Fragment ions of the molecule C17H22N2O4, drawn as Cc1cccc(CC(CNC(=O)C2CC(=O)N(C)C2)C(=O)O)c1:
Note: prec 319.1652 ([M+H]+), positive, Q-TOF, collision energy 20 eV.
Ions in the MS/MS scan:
m/z|I|Ion
100.039|23|C4H6NO2+
126.056|52|C6H8NO2+
131.086|58|C10H11+
143.082|478|C6H11N2O2+
147.081|50|C10H11O+
159.081|999|C11H11O+
258.113|153|C15H16NO3+
276.124|27|C15H18NO4+
301.155|216|C17H21N2O3+
319.165|94|C17H23N2O4+
